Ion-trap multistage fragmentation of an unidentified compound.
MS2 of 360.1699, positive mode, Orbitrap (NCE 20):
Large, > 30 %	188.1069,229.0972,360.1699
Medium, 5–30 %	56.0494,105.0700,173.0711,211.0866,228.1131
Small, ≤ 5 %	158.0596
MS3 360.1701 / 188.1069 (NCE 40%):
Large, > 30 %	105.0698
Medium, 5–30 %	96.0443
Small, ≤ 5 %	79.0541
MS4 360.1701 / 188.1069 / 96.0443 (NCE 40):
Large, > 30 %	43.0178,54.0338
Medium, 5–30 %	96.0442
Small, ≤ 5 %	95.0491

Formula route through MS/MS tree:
C22H22N3O2+, minus C10H8N2O gives C12H14NO+, minus C7H8 gives C5H6NO+
Q: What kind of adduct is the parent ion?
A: [M+H]+
Q: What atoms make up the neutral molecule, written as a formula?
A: C22H21N3O2
Q: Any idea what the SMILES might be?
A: Cc1ccccc1CC(=O)N1CC(n2nc(-c3ccccc3)ccc2=O)C1
